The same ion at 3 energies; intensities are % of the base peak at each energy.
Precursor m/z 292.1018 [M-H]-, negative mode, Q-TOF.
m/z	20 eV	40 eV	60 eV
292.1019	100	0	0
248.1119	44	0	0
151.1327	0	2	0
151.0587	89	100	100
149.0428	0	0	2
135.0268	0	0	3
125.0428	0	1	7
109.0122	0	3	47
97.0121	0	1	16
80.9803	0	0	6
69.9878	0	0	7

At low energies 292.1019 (C15H18NO3S-) dominates the spectrum; 151.0587 (C9H11S-) does so at high energies.
Question: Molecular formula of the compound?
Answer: C15H19NO3S
Question: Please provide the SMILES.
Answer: O=C(c1cc2c(s1)CCC(C)C2)N1CCC(C(=O)O)C1
